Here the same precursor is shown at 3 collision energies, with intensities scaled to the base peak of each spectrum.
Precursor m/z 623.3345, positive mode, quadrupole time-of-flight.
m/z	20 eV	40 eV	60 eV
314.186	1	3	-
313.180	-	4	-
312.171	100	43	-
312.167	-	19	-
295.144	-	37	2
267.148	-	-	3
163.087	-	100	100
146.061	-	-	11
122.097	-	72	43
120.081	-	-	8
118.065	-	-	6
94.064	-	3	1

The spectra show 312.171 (C18H22N3O2+) as the strongest signal at low energy, with 163.087 (C9H11N2O+) taking its place at high energy.
Anyone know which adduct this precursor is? [2M+H]+. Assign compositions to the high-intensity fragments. 312.171 C18H22N3O2+; 295.144 C18H19N2O2+; 163.087 C9H11N2O+; 146.061 C9H8NO+; 122.097 C8H12N+. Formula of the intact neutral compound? C18H21N3O2. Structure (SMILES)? CCN(C(=O)CNc1cccc(C(N)=O)c1C)c1ccccc1.
